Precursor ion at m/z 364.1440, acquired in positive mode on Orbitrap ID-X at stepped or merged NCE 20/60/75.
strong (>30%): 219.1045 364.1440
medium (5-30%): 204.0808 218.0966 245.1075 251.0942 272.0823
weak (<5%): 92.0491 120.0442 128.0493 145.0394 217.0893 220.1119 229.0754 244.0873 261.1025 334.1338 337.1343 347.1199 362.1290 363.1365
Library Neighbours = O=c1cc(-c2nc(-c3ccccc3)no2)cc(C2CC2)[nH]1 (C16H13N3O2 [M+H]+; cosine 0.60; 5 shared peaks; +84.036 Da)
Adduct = [M+H-H2O]+
Formula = C24H19N3O2
Smiles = Cc1ccc(-c2cc(C(=O)Nc3ccccc3C(N)=O)c3ccccc3n2)cc1
